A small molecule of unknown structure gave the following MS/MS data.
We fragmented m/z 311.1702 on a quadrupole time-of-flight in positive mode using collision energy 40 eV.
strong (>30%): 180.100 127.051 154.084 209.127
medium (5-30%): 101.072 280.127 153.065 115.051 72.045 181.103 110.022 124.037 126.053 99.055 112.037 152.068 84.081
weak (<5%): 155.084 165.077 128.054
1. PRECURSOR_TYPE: [M+H]+
2. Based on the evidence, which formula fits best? C12H21F3N4O2
3. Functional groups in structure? amide; tertiary amine; urea; piperazine; trifluoromethyl
4. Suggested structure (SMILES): CNC(=O)NC(=O)CN1CCN(CC(F)(F)F)CC1(C)C
